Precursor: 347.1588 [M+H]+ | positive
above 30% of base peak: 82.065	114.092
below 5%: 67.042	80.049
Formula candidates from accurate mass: C12H27ClN2O7 (+2.4 ppm), C16H21F3N2O3 (+3.2 ppm), C14H18N8O3 (+3.9 ppm), C10H23FN4O8 (+4.4 ppm); 66 CHNOPSFCl formulas within 10 ppm. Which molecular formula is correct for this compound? C16H21F3N2O3. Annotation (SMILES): COC1CC(C(=O)NCCOc2ccccc2C(F)(F)F)N(C)C1. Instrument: Bruker timsTOF Pro 2. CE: 40 eV. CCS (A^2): 175.7.
